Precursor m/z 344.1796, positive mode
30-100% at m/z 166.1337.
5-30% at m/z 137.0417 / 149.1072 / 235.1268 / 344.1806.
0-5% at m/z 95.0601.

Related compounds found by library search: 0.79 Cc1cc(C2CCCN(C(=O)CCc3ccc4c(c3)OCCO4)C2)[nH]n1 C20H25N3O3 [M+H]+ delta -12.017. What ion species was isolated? [M+H]+. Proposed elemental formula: C19H25N3OS. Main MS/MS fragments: 166.1337 C9H16N3+, 149.1072 C9H13N2+, 137.0417 C8H9S+, 95.0601 C5H7N2+. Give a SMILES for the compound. CSc1ccc(CCC(=O)N2CCCC(c3cnn(C)c3)C2)cc1. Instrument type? Orbitrap ID-X. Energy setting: 30% (normalized).
